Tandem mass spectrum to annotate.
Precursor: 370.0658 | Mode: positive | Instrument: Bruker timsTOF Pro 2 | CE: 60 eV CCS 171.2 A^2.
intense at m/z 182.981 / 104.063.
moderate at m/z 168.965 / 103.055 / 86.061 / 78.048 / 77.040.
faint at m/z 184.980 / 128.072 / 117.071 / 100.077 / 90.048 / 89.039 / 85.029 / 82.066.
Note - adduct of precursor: [M+H]+. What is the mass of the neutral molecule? 369.0576. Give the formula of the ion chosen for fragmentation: C16H21BrNO4+. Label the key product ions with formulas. 182.981 C8H8Br+, 168.965 C7H6Br+, 128.072 C6H10NO2+, 104.063 C8H8+, 103.055 C8H7+, 86.061 C4H8NO+, 78.048 C6H6+, 77.040 C6H5+. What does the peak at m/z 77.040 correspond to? C6H5+. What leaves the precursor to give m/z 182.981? C8H13NO4. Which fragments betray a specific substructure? 100.077 = methylene-morpholinium, 77.040 = phenyl. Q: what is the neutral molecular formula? C16H20BrNO4. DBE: 7. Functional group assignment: carboxylic acid; amide; benzene ring; morpholine; aryl bromide. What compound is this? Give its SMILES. CC(CC(=O)N1CCOC(CC(=O)O)C1)c1ccccc1Br.
